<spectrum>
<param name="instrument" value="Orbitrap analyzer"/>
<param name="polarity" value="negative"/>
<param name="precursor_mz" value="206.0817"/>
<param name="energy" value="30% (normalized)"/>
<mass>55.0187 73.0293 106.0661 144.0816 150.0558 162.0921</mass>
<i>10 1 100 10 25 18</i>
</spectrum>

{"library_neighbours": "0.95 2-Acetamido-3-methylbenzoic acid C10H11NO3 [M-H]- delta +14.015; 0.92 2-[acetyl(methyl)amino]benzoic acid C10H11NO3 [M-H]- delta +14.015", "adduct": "[M-H]-", "formula": "C11H13NO3", "smiles": "OC(=O)c1cccc(C)c1NC(=O)CC"}
